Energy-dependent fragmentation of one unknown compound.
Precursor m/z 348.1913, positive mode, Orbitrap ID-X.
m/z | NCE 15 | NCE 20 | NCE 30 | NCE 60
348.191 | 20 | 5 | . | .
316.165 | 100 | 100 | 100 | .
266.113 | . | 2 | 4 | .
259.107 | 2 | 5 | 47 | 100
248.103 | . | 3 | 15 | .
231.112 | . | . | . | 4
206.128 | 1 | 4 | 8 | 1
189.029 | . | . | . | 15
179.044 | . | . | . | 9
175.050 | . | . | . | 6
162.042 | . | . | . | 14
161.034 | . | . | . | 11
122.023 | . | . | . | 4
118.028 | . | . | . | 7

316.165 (C17H22N3O3+) is most intense at low collision energy but is overtaken by 259.107 (C14H15N2O3+) at high collision energy.
Anyone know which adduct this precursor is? [M+H]+
Main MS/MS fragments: 316.165 C17H22N3O3+; 259.107 C14H15N2O3+; 248.103 C12H14N3O3+; 189.029 C9H5N2O3+; 162.042 C8H6N2O2+; 161.034 C8H5N2O2+
Assigned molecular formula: C18H25N3O4
Propose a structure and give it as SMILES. CCCCCn1c(=O)[nH]c2cc(C(=O)NCCCOC)ccc2c1=O
Annotated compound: N-(3-methoxypropyl)-2,4-dioxo-3-pentyl-1,2,3,4-tetrahydroquinazoline-7-carboxamide
